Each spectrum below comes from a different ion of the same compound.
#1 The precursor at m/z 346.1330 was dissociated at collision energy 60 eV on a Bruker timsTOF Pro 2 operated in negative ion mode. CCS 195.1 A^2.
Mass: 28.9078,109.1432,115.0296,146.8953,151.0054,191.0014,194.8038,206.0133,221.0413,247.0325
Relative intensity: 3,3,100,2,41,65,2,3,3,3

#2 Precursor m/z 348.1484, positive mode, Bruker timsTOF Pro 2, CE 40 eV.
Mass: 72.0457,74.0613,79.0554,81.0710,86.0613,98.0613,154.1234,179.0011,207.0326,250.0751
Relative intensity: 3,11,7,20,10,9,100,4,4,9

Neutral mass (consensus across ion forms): 347.1403 from 346.1330 as [M-H]-, 347.1411 from 348.1484 as [M+H]+
What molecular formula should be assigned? C18H22ClN3O2
Label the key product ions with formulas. from the [M+H]+ precursor, 154.1234 C9H16NO+, 98.0613 C5H8NO+, 86.0613 C4H8NO+, 81.0710 C6H9+, 74.0613 C3H8NO+
Elucidated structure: c1c(NC(=O)CCN2CCOCC23CCCC3)ccc(C#N)c1Cl
Assigned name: N-(3-chloro-4-cyanophenyl)-3-{9-oxa-6-azaspiro[4.5]decan-6-yl}propanamide
